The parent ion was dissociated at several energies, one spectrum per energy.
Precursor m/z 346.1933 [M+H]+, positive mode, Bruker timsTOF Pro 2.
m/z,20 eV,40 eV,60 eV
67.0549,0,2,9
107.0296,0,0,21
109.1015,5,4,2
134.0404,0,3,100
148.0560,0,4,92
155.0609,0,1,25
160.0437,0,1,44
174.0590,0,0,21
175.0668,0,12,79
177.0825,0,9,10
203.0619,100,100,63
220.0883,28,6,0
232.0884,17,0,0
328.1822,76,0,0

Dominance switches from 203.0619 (C11H8FN2O+) to 134.0404 (C8H5FN+) across the collision energy range.
Label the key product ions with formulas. 328.1822 C19H23FN3O+; 232.0884 C12H11FN3O+; 220.0883 C11H11FN3O+; 203.0619 C11H8FN2O+; 177.0825 C10H10FN2+; 175.0668 C10H8FN2+; 174.0590 C10H7FN2+; 160.0437 C9H5FN2+
Give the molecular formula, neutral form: C19H24FN3O2
Translate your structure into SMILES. Cn1cc(-c2ccc(F)c(C(=O)NCCC3CCCCC3O)c2)cn1
Structure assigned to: rac-2-fluoro-N-{2-[(1R,2R)-2-hydroxycyclohexyl]ethyl}-5-(1-methyl-1H-pyrazol-4-yl)benzamide
